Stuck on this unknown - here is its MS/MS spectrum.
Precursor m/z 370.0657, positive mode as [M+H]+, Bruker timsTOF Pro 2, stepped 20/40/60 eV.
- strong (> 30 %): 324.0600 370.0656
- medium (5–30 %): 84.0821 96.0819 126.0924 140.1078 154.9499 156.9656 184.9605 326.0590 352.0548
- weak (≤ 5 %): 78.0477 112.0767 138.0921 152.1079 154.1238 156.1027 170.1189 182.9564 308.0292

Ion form [M+H]+; neutral M computed as 370.0657 - 1.0073 = 369.0584.
The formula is C16H20BrNO4 (+2.3 ppm, RDBE 7).
Fragment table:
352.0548 C16H19BrNO3+, loss of water (H2O)
324.0600 C15H19BrNO2+, loss of formic acid (or H2O + CO) (CH2O2)
184.9605 C7H6BrO+, loss of C9H15NO3
156.9656 C6H6Br+, loss of C10H15NO4
154.9499 C6H4Br+, loss of C10H17NO4
140.1078 C8H14NO+, loss of C8H7BrO3
126.0924 C7H12NO+, loss of C9H9BrO3
96.0819 C6H10N+, loss of C10H11BrO4
84.0821 C5H10N+, loss of C11H11BrO4; tetrahydropyridinium (piperidine type)
Each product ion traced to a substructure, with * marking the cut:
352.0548 *C(=O)CCC1CCCN(C(=O)COc2ccc(Br)cc2)C1
324.0600 *CCC1CCCN(C(=O)COc2ccc(Br)cc2)C1
184.9605 *COc1ccc(Br)cc1
156.9656 *c1ccc(Br)cc1
Best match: O=C(O)CCC1CCCN(C(=O)COc2ccc(Br)cc2)C1 [C16H20BrNO4]
Stereochemistry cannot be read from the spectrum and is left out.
